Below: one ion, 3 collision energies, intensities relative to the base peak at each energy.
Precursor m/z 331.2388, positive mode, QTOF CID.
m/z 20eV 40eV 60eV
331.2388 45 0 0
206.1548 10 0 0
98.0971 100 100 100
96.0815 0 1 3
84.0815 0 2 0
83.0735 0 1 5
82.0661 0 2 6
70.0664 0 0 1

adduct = [M+H]+
fragments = 206.1548 C13H20NO+; 98.0971 C6H12N+
formula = C20H30N2O2
smiles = CCC1(C(=O)N2CCC(Oc3cc(C)ccc3C)CC2)CCCN1
